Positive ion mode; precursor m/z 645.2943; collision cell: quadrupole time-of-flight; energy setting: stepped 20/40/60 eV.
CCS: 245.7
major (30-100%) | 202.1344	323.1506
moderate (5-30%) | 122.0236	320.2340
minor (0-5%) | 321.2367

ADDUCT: [2M+H]+
FORMULA: C18H18N4O2
PRECURSOR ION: C36H37N8O4+
FRAGMENTS: 323.1506 C18H19N4O2+, 202.1344 C12H16N3+, 122.0236 C6H4NO2+
SMILES: N#Cc1ccccc1N1CCCN(C(=O)c2ccc(O)nc2)CC1
